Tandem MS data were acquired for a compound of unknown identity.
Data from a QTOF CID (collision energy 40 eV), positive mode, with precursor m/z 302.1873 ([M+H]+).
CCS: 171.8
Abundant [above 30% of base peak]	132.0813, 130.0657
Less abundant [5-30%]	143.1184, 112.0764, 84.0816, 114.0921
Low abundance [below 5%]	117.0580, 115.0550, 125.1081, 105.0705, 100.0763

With [M+H]+ as the ion type, we get M = 302.1873 - 1.0073 = 301.1800.
Accurate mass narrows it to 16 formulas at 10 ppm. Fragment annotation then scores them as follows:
C10H23N9S +1.0 ppm, 58%
C8H25FN7O2P +2.9 ppm, 72%
C17H23N3O2 +3.3 ppm, 100%
C10H20FN9O +8.4 ppm, 82%
C12H21F2N7 -8.7 ppm, 58%
Fragment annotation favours C17H23N3O2, with a +3.3 ppm error and RDBE of 8.
Consistent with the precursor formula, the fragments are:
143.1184 C7H15N2O+, loss of C10H9NO
132.0813 C9H10N+, loss of C8H14N2O2
130.0657 C9H8N+, loss of C8H16N2O2
117.0580 C8H7N+, loss of C9H17N2O2
114.0921 C6H12NO+, loss of C11H12N2O
112.0764 C6H10NO+, loss of C11H14N2O
84.0816 C5H10N+, loss of C12H14N2O2; tetrahydropyridinium (piperidine type)
Annotation: CNC(=O)C1CCCN(C(=O)C2Cc3ccccc3CN2)C1, C17H23N3O2
